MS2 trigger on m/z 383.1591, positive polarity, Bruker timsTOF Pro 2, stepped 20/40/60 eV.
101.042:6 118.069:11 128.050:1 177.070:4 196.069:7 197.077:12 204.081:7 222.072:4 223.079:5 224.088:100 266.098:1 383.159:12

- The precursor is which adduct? [M+H]+
- So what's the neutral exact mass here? 382.1515
- Give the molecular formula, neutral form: C22H23FN2OS
- Peak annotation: 224.088 C15H11FN+; 118.069 C5H12NS+; 101.042 C5H9S+
- Moieties: amide; thioether; benzene ring; indole; aryl fluoride
- What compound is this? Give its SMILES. O=C(CCc1c(-c2ccccc2)[nH]c2ccc(F)cc12)NC1CCSCC1
